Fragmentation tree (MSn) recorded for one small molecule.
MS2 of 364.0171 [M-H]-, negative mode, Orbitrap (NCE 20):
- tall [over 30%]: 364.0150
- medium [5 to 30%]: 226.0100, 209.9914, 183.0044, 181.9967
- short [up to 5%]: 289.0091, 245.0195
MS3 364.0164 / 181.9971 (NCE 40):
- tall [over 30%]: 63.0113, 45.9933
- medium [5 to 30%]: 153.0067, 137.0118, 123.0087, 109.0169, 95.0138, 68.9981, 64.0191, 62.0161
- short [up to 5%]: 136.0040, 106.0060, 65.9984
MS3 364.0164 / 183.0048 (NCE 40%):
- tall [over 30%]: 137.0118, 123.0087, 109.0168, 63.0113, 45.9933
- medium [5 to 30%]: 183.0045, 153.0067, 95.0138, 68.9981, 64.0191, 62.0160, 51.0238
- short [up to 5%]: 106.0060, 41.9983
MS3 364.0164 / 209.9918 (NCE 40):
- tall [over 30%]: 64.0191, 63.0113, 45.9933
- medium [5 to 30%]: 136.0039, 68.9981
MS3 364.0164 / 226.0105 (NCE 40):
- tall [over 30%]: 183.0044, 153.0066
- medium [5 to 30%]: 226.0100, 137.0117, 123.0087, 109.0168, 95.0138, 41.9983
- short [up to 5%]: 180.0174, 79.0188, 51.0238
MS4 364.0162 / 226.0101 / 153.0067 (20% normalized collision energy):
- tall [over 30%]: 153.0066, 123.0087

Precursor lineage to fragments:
C12H6N5O9-, minus C6H4N3O4 gives C6H2N2O5-
C12H6N5O9-, minus C6H3N3O4 gives C6H3N2O5-
C12H6N5O9-, minus C5H4N3O3 gives C7H2N2O6-
C12H6N5O9-, minus C5H2N2O3 gives C7H4N3O6-, minus CHN2O2 gives C6H3NO4-
Which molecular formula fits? C12H7N5O9. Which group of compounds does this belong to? Phenols / Nitrophenols. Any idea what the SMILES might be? O=C(NN=Cc1ccc([N+](=O)[O-])o1)c1cc([N+](=O)[O-])cc([N+](=O)[O-])c1O. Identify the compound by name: Nifursol.
